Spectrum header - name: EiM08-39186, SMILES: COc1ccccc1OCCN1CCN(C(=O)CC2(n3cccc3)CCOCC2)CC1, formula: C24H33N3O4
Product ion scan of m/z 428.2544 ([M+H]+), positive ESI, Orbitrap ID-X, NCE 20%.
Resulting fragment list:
MINOR (below 5%): [237.159 / 350.119]
MODERATE (5-30%): [361.212]
MAJOR (above 30% of base peak): [428.254]
